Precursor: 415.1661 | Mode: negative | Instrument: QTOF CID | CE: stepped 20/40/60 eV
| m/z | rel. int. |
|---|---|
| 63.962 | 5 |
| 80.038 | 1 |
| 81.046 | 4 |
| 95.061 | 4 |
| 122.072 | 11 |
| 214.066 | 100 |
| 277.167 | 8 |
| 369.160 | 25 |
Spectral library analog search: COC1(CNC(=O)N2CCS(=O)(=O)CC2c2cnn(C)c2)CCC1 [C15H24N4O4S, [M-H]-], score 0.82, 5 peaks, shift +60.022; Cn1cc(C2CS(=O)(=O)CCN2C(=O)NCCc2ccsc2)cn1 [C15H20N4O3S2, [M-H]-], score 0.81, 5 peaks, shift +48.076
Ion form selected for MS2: [M+HCOO]-
Formula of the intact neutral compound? C16H26N4O4S
Double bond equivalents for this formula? 6
SMILES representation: Cn1cc(C2CS(=O)(=O)CCN2C(=O)NCCOC2CCCC2)cn1
